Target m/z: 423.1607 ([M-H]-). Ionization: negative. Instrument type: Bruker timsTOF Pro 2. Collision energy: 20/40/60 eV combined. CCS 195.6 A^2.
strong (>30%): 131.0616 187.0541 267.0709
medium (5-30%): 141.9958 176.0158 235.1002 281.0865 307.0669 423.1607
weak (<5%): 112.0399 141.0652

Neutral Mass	424.1681
Precursor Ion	C21H23N6O2S-
Formula	C21H24N6O2S
Smiles	Cc1ccccc1-n1c(SCC(=O)NC(C)C(=O)N(C)C)nnc1-c1ccncc1
Name	N,N-dimethyl-2-(2-{[4-(2-methylphenyl)-5-(pyridin-4-yl)-4H-1,2,4-triazol-3-yl]sulfanyl}acetamido)propanamide
